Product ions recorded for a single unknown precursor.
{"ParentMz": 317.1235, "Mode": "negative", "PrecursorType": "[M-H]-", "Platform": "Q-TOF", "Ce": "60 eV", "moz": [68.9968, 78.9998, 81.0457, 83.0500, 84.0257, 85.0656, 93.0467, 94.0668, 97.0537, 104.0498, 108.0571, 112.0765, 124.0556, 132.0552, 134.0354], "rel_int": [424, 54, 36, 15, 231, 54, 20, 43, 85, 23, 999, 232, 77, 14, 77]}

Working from [M-H]-: M = 317.1235 + 1.0073 = 318.1308 Da.
Considering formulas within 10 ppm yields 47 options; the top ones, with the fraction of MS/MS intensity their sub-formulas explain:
C14H21F2N2O2P -0.3 ppm, 99%
C13H17F3N4O2 +1.3 ppm, 100%
C11H22F3N2O3P -3.9 ppm, 96%
C11H16F6N4 +9.0 ppm, 96%
Looks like C13H17F3N4O2 is the answer: fragments fit, +1.3 ppm, RDBE 6.
Taking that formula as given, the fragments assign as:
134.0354 C6H4N3O-, loss of C7H12F3NO
112.0765 C6H10NO-, loss of C7H6F3N3O
108.0571 C5H6N3-, loss of C8H10F3NO2
85.0656 C5H9O-, loss of C8H7F3N4O
68.9968 CF3-, loss of C12H16N4O2
Bond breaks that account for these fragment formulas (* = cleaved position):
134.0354 *C(=O)Nc1ccnnc1C
112.0765 *C1CN(*)CC(C)(C)O1
108.0571 *Nc1ccnnc1C
68.9968 *C(F)(F)F
Answer: 2,2-dimethyl-N-(3-methylpyridazin-4-yl)-6-(trifluoromethyl)morpholine-4-carboxamide; C13H17F3N4O2; Cc1nnccc1NC(=O)N1CC(C(F)(F)F)OC(C)(C)C1
